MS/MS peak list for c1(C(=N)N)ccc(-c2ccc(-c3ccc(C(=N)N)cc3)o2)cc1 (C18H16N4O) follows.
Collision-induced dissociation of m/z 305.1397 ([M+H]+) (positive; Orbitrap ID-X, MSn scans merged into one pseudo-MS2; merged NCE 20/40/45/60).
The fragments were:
Abundant (over 30%): m/z 190.0653; 216.0811 [C16H10N+]; 271.0870 [C18H11N2O+]; 288.1138 [C18H14N3O+]; 305.1400 [C18H17N4O+]
Less abundant (5 to 30%): m/z 89.0386 [C7H5+]; 91.0542; 107.0854; 119.0856; 130.0288; 141.0215; 189.0700 [C15H9+]; 199.0529; 214.0655 [C16H8N+]; 215.0733 [C16H9N+]; 217.0889 [C16H11N+]
